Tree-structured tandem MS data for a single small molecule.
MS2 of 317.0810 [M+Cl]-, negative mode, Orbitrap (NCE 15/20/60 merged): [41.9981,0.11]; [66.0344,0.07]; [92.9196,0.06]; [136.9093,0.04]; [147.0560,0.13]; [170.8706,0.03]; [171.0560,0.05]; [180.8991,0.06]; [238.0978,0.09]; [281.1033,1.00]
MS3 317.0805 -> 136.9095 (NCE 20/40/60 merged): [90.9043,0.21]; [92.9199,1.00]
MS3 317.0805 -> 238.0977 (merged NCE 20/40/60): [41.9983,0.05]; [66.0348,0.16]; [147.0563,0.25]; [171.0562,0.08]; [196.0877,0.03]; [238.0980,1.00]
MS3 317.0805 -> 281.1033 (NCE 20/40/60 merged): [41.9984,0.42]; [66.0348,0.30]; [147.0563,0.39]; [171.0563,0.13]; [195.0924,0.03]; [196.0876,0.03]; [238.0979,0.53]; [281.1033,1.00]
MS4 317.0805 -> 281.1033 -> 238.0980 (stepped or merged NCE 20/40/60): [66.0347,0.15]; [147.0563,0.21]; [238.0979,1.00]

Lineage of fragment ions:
C15H14ClN4O2- -(CH2ClNO)-> C14H12N3O-
C15H14ClN4O2- -(ClH)-> C15H13N4O2- -(CHNO)-> C14H12N3O-
formula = C15H14N4O2
class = Indoles and derivatives / Indolines
smiles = CC(=C1C(=O)Nc2ccc(NC(N)=O)cc21)c1ccc[nH]1
